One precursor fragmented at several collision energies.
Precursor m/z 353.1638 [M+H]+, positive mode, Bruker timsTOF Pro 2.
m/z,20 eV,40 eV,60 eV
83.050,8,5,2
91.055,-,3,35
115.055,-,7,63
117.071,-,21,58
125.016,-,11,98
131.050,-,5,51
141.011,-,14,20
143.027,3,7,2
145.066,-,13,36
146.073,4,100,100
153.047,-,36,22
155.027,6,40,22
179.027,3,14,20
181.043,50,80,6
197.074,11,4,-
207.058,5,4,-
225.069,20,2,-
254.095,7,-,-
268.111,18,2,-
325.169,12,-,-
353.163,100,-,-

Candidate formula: C18H25ClN2O3. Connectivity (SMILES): CN1CCCN(Cc2cc(Cl)ccc2OCC2CCCO2)CC1=O.
